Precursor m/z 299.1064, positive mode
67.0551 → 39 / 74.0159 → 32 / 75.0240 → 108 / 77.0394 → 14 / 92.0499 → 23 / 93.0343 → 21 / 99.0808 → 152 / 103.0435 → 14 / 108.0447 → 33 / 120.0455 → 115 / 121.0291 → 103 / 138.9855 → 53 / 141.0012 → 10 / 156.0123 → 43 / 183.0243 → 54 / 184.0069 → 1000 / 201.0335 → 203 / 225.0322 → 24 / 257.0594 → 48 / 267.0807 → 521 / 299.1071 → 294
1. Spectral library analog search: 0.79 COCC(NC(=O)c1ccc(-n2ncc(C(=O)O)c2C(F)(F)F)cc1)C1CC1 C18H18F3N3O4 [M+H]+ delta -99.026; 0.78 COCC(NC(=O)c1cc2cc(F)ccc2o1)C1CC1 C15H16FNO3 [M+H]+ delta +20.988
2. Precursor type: [M+H]+
3. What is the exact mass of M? 298.0987
4. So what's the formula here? C13H18N2O4S
5. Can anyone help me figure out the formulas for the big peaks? 267.0807 C12H15N2O3S+; 201.0335 C7H9N2O3S+; 184.0069 C7H6NO3S+; 120.0455 C7H6NO+; 99.0808 C6H11O+
6. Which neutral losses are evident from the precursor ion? CH4O (methanol) to 267.0807
7. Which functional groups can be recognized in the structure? amide; methoxy; sulfonamide; benzene ring
8. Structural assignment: COCC(NC(=O)c1ccc(S(N)(=O)=O)cc1)C1CC1
9. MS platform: Bruker timsTOF Pro 2
10. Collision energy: 20/40/60 eV combined
11. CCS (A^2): 172.6
